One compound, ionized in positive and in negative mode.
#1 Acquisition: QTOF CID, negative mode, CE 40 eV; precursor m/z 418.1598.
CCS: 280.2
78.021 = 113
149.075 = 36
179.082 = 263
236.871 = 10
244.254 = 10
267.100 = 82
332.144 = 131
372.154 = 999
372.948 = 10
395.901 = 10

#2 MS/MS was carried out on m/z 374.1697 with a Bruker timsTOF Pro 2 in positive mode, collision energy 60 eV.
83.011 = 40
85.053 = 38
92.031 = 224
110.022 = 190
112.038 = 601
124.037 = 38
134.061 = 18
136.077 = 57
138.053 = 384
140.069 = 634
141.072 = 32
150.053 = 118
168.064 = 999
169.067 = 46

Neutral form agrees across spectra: 373.1616 from 418.1598 as [M+HCOO]-, 373.1624 from 374.1697 as [M+H]+.
Molecular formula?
C17H22F3N3O3
What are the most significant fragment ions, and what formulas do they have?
from the [M+H]+ precursor, 168.064 C6H9F3NO+, 140.069 C5H9F3N+, 138.053 C5H7F3N+, 112.038 C3H5F3N+, 92.031 C3H4F2N+
Please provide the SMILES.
O=C(C1COCCN1CC(F)(F)F)N1CCN(c2ccc(O)cc2)CC1
State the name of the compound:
4-{4-[4-(2,2,2-trifluoroethyl)morpholine-3-carbonyl]piperazin-1-yl}phenol
